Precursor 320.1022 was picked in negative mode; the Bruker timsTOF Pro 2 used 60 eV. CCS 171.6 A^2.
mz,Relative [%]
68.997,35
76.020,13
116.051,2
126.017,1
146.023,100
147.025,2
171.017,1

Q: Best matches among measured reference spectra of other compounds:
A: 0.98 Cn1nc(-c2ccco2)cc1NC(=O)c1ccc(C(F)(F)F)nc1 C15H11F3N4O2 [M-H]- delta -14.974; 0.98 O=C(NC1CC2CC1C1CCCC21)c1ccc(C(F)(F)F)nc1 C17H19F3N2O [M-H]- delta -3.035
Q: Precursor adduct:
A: [M-H]-
Q: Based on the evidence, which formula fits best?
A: C16H14F3N3O
Q: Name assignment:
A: N-[(1R,2R)-1-amino-2,3-dihydro-1H-inden-2-yl]-6-(trifluoromethyl)pyridine-3-carboxamide
Q: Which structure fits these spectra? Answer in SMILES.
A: NC1c2ccccc2CC1NC(=O)c1ccc(C(F)(F)F)nc1
